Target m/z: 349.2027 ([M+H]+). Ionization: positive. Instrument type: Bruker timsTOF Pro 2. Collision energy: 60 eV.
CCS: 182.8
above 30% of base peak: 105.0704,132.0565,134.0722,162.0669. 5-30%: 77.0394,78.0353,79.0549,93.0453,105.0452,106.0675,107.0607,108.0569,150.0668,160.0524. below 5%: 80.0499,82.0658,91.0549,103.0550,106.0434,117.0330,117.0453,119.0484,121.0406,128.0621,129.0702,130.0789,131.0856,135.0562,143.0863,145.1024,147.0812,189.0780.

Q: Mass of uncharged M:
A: 348.1950
Q: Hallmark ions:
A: 77.0394 = phenyl
Q: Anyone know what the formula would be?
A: C21H24N4O
Q: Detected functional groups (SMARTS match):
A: amide, benzene ring, pyridine, piperidine, pyrazole
Q: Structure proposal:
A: Cc1ccc(CC2CCCN(C(=O)c3cnc4n[nH]c(C)c4c3)C2)cc1
